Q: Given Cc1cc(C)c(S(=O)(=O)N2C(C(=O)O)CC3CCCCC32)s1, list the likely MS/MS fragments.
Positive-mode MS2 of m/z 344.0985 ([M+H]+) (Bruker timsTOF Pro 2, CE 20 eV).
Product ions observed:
<mz>344.099 298.094 204.069 174.989 153.091 135.081 124.113 113.042</mz>
<intensity>13 100 15 33 4 4 18 6</intensity>
<ion>"C15H22NO4S2+" "C14H20NO2S2+" "C8H14NO3S+" "C6H7O2S2+" "C9H13O2+" "C9H11O+" "C8H14N+" "C6H9S+"</ion>
CCS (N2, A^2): 169.8
